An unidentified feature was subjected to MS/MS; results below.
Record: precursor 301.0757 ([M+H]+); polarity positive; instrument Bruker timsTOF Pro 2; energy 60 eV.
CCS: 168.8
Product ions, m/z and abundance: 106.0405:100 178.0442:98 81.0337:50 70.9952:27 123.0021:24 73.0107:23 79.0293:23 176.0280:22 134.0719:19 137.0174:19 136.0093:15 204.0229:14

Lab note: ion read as [M+H]+, so M = 301.0757 - 1.0073 = 300.0684 Da.
52 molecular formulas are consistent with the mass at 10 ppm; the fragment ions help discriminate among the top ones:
C14H12N4O2S +1.1 ppm, 100%
C11H13FN4O3S -2.7 ppm, 100%
C12H17N2O3PS -4.4 ppm, 100%
Tie-break: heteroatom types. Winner C14H12N4O2S (+1.1 ppm, RDBE 11); runner-up C11H13FN4O3S needs more element kinds.
The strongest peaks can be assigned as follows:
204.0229 C9H6N3OS+, loss of C5H7NO
178.0442 C8H8N3S+, loss of C6H5NO2
176.0280 C8H6N3S+, loss of C6H7NO2
137.0174 C6H5N2S+, loss of C8H8N2O2
136.0093 C6H4N2S+, loss of C8H9N2O2
123.0021 C5H3N2S+, loss of C9H10N2O2
81.0337 C5H5O+, loss of C9H8N4OS
79.0293 C4H3N2+, loss of C10H10N2O2S
Annotation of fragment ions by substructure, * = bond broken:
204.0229 *C(=O)c1sc(-c2ncccn2)nc1C
178.0442 *c1sc(-c2ncccn2)nc1C
176.0280 *c1sc(-c2ncccn2)nc1C
81.0337 *Cc1ccco1
Conclusion: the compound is C(=O)(NCc1ccco1)c1sc(-c2ncccn2)nc1C, formula C14H12N4O2S.
